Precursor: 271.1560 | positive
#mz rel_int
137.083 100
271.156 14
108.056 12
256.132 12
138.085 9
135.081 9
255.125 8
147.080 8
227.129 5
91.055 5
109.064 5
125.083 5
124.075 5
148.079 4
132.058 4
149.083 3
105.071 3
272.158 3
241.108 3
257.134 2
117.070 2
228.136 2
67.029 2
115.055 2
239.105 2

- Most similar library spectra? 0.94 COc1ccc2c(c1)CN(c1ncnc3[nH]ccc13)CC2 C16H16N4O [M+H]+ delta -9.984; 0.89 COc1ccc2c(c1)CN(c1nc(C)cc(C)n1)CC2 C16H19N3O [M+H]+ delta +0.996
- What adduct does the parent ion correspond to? [M+H]+
- what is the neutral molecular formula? C15H18N4O
- Which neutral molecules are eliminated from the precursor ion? CH3 (a methyl radical) to 256.132
- Which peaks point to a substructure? 91.055 = benzyl/tropylium
- Best-matching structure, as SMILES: O(C)c1ccc2c(c1)CN(c1cc(C)nc(N)n1)CC2
- Instrument: Bruker timsTOF Pro 2
- Collision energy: 40 eV
- CCS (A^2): 167.8
